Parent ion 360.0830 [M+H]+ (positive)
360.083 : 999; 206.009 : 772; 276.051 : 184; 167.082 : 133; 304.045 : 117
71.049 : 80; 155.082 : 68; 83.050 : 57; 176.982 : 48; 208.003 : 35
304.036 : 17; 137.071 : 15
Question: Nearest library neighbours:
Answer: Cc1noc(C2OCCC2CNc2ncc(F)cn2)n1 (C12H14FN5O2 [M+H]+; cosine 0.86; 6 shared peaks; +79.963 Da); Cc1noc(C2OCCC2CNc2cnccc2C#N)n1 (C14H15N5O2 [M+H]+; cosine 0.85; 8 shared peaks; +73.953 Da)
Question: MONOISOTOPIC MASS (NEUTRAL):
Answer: 359.0751
Question: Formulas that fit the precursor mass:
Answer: C14H15F2N3O4S (+1.6 ppm), C17H12ClF2N5 (+2.2 ppm), C15H8F3N7O (+4.1 ppm), C15H14N5O4P (-7.3 ppm), C18H15FNO4P (+9.6 ppm); 119 CHNOPSFCl formulas within 10 ppm
Question: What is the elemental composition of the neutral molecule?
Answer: C14H15F2N3O4S
Question: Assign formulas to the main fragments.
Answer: 276.051 C11H12F2NO3S+; 206.009 C7H6F2NO2S+; 167.082 C8H11N2O2+; 155.082 C7H11N2O2+; 71.049 C4H7O+
Question: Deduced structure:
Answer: Cc1noc(C2OCCC2CNS(=O)(=O)c2ccc(F)cc2F)n1
Question: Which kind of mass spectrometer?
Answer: Bruker timsTOF Pro 2
Question: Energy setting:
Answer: 20 eV
Question: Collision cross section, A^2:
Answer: 169.3
